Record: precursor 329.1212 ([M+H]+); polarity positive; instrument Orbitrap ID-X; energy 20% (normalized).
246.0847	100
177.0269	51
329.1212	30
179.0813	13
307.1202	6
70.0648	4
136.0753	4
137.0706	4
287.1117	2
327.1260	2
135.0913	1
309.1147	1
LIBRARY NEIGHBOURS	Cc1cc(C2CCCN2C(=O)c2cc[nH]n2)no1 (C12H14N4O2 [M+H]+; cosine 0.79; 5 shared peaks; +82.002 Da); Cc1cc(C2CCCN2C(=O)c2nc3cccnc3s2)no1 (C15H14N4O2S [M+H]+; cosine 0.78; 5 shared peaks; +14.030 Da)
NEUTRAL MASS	328.1147
FORMULA	C14H15F3N4O2
PRECURSOR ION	C14H16F3N4O2+
FRAGMENTS	246.0847 C10H11F3N3O+, 179.0813 C9H11N2O2+, 177.0269 C6H4F3N2O+, 137.0706 C7H9N2O+, 136.0753 C8H10NO+, 70.0648 C4H8N+
DIAGNOSTIC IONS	70.0648 = pyrrolinium (proline/pyrrolidine immonium)
RDBE	8
GROUPS	amide; pyrrolidine; pyrazole; trifluoromethyl
SMILES	Cc1cc(C2CCCN2C(=O)c2cc(C(F)(F)F)nn2C)no1
NAME	5-METHYL-3-{1-[1-METHYL-3-(TRIFLUOROMETHYL)-1H-PYRAZOLE-5-CARBONYL]PYRROLIDIN-2-YL}-1,2-OXAZOLE
